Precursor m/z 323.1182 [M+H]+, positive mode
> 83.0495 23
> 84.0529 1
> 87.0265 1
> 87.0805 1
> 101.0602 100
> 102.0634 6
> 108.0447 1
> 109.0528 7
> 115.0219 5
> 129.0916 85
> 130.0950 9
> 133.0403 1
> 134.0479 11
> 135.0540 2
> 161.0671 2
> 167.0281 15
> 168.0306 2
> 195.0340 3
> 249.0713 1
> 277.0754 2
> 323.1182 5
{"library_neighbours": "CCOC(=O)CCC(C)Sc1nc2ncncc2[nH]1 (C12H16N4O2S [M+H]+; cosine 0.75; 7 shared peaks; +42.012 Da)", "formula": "C14H18N4O3S", "fragments": "129.0916 C7H13O2+; 115.0219 C5H7OS+; 101.0602 C5H9O2+; 83.0495 C5H7O+", "smiles": "CCOC(=O)CCC(C)Sc1nnnn1-c1ccc(O)cc1", "instrument": "Bruker timsTOF Pro 2", "collision_energy": "stepped 20/40/60 eV", "ccs": "175.9"}
